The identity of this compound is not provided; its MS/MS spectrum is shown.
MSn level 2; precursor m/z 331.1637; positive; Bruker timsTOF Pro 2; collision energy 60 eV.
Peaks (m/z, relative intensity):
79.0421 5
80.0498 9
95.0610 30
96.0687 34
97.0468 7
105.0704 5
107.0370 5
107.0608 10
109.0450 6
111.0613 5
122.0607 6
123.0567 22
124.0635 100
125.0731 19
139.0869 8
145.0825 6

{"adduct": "[M+H]+", "neutral_mass": "330.1555", "precursor_ion": "C16H22F3N2O2+", "fragments": "124.0635 C6H8N2O+, 107.0608 C6H7N2+, 96.0687 C5H8N2+", "formula": "C16H21F3N2O2", "rdbe": "6", "groups": "amide, methoxy, pyridine, trifluoromethyl", "smiles": "C(C(=O)Nc1ccc(OC)nc1C)C1CCC(C(F)(F)F)CC1"}
